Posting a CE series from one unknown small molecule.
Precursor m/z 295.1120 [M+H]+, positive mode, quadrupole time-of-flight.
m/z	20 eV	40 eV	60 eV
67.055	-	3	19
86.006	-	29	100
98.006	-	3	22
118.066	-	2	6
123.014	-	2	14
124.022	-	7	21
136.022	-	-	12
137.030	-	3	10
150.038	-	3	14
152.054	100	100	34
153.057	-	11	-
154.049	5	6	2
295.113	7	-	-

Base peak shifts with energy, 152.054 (C8H10NS+) first, then 86.006 (C3H4NS+) at the top of the ramp.
Assigned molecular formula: C14H18N2O3S
Structure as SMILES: COC(=O)C1CC1C(=O)NC1(c2nccs2)CCCC1
